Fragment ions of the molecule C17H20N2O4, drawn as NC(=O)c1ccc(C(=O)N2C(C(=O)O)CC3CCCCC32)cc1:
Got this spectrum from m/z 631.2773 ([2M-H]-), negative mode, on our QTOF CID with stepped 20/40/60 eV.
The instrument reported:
Peak: 120.0455, Intensity: 0.284 <C7H6NO->
Peak: 243.1512, Intensity: 0.109 <C15H19N2O->
Peak: 271.1442, Intensity: 0.063 <C16H19N2O2->
Peak: 315.1362, Intensity: 1.000 <C17H19N2O4->
